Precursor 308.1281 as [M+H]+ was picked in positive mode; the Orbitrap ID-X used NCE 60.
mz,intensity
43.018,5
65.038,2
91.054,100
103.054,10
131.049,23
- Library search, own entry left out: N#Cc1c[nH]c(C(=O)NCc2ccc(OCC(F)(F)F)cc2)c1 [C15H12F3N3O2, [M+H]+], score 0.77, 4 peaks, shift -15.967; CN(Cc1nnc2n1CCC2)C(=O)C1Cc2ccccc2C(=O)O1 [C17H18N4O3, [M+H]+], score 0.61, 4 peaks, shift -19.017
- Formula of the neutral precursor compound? C19H17NO3
- Determine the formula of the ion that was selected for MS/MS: C19H18NO3+
- SMILES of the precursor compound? CC(=O)C1=C(O)C(=O)N(Cc2ccccc2)C1c1ccccc1
